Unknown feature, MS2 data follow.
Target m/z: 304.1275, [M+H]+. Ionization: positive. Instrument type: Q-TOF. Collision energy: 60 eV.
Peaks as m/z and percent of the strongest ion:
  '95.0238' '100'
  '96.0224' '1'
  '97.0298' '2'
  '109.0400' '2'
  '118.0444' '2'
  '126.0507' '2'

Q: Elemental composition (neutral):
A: C13H16F3N3O2
Q: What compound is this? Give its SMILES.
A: O=C(c1ccnn1C1CCOCC1)N1CCC1C(F)(F)F
Q: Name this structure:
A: 1-(oxan-4-yl)-5-[2-(trifluoromethyl)azetidine-1-carbonyl]-1H-pyrazole
